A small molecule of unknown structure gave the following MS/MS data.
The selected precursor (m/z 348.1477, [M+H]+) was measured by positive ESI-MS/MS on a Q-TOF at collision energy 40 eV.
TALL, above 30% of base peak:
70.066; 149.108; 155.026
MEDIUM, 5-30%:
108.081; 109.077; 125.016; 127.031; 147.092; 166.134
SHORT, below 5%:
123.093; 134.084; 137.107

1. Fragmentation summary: 155.026 C8H8ClO+; 149.108 C9H13N2+; 70.066 C4H8N+
2. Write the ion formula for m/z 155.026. C8H8ClO+
3. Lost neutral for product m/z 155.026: C10H15N3O
4. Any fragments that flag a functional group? 125.016 = chlorobenzyl; 70.066 = pyrrolinium (proline/pyrrolidine immonium)
5. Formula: C18H22ClN3O2
6. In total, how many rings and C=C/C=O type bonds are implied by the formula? 9
7. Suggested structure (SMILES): COc1cccc(Cl)c1CC(=O)N1CCCC1c1cnn(C)c1C
